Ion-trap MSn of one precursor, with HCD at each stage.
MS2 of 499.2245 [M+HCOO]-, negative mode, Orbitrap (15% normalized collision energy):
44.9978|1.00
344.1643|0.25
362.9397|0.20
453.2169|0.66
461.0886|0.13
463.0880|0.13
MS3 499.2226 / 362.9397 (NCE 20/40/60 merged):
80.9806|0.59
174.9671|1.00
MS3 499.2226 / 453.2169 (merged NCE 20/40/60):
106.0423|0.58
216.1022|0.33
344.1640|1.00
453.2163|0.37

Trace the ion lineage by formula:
C30H31N2O5-, minus CH2O2 gives C29H29N2O3-
Formula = C29H30N2O3
Smiles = Cc1ccc(C(NC(=O)Cc2ccc(OCc3c(C)noc3C)cc2)c2ccccc2)c(C)c1
